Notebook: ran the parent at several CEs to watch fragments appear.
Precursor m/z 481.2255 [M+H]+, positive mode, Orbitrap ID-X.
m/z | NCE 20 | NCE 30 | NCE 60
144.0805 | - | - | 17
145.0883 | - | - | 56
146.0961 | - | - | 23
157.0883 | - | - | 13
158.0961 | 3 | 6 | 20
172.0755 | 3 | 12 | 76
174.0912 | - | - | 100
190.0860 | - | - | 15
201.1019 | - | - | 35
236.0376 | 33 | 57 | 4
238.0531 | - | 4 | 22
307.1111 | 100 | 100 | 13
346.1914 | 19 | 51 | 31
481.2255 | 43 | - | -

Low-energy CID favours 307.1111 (C15H19N2O3S+), whereas high-energy CID favours 174.0912 (C11H12NO+).
Give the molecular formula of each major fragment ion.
346.1914 C22H24N3O+; 307.1111 C15H19N2O3S+; 238.0531 C11H12NO3S+; 236.0376 C11H10NO3S+; 174.0912 C11H12NO+; 172.0755 C11H10NO+; 158.0961 C11H12N+; 157.0883 C11H11N+
Elemental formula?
C26H32N4O3S
SMILES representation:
Cc1ccc2[nH]cc(CCNC(=O)c3ccc(N4CCCC4)c(S(=O)(=O)N4CCCC4)c3)c2c1
Which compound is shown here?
N-[2-(5-METHYL-1H-INDOL-3-YL)ETHYL]-4-(PYRROLIDIN-1-YL)-3-(PYRROLIDINE-1-SULFONYL)BENZAMIDE
